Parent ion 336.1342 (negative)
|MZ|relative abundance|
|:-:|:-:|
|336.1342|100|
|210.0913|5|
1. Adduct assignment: [M-H]-
2. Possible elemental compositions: C14H20ClN7O (-0.9 ppm), C12H16FN9O2 (+1.1 ppm), C7H19F4N9S (-1.6 ppm), C19H19N3O3 (-3.5 ppm), C7H16F5N9O (+5.0 ppm); 24 CHNOPSFCl formulas within 5 ppm
3. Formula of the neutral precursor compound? C19H19N3O3
4. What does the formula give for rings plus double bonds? 12
5. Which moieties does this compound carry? amide; benzene ring
6. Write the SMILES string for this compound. c1cc(C(=O)NNC(=O)C2CC2)ccc1NC(=O)c1ccccc1C
7. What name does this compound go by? N-(4-{[2-(cyclopropylcarbonyl)hydrazino]carbonyl}phenyl)-2-methylbenzamide
8. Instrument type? Orbitrap ID-X
9. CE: NCE 20%
